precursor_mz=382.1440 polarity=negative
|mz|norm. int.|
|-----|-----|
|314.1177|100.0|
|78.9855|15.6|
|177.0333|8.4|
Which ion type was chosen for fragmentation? [M-H]-
Which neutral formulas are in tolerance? C12H23ClF5N5O (+0.4 ppm), C17H25N3O5S (-0.6 ppm), C10H25N9O3S2 (-2.4 ppm); 49 CHNOPSFCl formulas within 5 ppm
Provide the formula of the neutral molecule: C17H25N3O5S
Please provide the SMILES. O=C(NCCN1CCS(=O)(=O)CC1)C1CCCCN1C(=O)c1ccco1
Which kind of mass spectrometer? Orbitrap ID-X
CE: 20% (normalized)
